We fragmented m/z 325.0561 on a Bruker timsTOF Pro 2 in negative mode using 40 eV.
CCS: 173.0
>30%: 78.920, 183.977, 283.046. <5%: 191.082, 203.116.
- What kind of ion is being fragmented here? [M-H]-
- What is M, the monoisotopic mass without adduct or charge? 326.0630
- Chemical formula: C14H19BrN2O2
- Assigned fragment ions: 283.046 C12H16BrN2O-, 183.977 C7H7BrN-, 78.920 Br-
- Neutral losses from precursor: C2H2O (ketene) to 283.046
- Substructures: amide; benzene ring; aryl bromide
- Suggested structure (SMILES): CC(=O)NC(C(=O)Nc1ccc(Br)c(C)c1)C(C)C
- Exam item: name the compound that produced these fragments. N-(4-bromo-3-methylphenyl)-2-acetamido-3-methylbutanamide
